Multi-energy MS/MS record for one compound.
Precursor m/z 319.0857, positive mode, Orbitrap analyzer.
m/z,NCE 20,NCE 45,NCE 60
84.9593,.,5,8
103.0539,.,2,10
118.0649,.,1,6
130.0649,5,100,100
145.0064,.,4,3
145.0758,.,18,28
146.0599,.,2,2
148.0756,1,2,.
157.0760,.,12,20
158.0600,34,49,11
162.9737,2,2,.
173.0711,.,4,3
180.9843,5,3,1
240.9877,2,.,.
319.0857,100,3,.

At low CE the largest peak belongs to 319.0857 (C14H15N4O3S+); by high CE, 130.0649 (C9H8N+) is largest.
Question: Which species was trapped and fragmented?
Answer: [M+H]+
Question: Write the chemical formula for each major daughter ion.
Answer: 158.0600 C10H8NO+; 157.0760 C10H9N2+; 145.0758 C9H9N2+; 130.0649 C9H8N+
Question: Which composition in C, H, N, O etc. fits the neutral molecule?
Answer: C14H14N4O3S
Question: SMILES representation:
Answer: Cn1cc(S(=O)(=O)NCc2cccnc2-c2ccco2)cn1
